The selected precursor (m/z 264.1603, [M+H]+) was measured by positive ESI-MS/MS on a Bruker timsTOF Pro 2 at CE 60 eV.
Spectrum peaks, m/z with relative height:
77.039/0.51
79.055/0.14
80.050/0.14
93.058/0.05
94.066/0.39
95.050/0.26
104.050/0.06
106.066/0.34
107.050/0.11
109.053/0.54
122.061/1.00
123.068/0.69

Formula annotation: C15H21NO3. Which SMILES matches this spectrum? Cc1cc(NC(=O)CC2CCC2)ccc1OCCO. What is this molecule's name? 2-cyclobutyl-N-[4-(2-hydroxyethoxy)-3-methylphenyl]acetamide.
